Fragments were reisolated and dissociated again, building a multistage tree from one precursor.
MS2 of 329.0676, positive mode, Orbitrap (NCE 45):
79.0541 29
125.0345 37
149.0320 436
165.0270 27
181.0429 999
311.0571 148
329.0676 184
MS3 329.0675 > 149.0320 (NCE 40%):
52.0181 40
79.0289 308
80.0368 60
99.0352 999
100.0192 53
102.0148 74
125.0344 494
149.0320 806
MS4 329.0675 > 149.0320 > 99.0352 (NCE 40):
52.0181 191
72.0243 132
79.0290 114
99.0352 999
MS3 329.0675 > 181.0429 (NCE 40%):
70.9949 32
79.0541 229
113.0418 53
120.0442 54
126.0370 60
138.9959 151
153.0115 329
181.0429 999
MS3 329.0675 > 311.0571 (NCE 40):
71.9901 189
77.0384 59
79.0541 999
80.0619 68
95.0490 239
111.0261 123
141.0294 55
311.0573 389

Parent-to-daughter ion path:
C13H12F3N4OS+ -(C8H8N2OS)-> C5H4F3N2+ -(CF2)-> C4H4FN2+
C13H12F3N4OS+ -(C5H3F3N2)-> C8H9N2OS+
C13H12F3N4OS+ -(H2O)-> C13H10F3N4S+
Which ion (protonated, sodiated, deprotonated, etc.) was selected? [M+H]+
Neutral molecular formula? C13H11F3N4OS
Which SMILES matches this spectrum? O=C(Nc1nc2c(s1)CCCC2)c1nccc(C(F)(F)F)n1
